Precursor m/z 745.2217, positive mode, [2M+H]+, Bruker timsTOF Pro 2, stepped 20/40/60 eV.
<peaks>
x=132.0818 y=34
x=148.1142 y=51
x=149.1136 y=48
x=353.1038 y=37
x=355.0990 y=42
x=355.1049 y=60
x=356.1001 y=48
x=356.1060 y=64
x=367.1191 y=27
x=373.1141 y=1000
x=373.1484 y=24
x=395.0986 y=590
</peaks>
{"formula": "C15H18F2N4O3S", "precursor_ion": "C30H37F4N8O6S2+", "smiles": "Cc1cc(C)ccc1NC(=O)C(C)n1nc(C(F)F)c(S(C)(=O)=O)n1", "name": "2-[4-(difluoromethyl)-5-methanesulfonyl-2H-1,2,3-triazol-2-yl]-N-(2,4-dimethylphenyl)propanamide"}
